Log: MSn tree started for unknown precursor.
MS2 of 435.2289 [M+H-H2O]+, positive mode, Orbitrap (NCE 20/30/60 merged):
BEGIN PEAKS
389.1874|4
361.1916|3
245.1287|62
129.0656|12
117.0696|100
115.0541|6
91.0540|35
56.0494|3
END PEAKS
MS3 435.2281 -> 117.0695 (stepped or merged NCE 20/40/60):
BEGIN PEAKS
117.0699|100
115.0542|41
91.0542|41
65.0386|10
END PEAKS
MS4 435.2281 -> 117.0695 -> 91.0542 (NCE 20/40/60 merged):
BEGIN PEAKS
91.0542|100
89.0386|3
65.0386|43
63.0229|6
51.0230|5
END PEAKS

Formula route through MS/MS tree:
C26H31N2O4+ -(C17H22N2O4)-> C9H9+ -(C2H2)-> C7H7+
formula: C26H32N2O5
class: Organic acids and derivatives > Peptidomimetics > Peptoid-peptide hybrids
smiles: CCOC(=O)C(CCc1ccccc1)NC(C)C(=O)N(CC(=O)O)C1Cc2ccccc2C1
name: Delapril
